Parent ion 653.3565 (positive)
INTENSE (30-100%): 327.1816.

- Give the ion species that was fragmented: [2M+H]+
- Identify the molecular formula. C18H22N4O2
- MS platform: Bruker timsTOF Pro 2
- Which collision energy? 20 eV
- CCS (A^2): 244.2
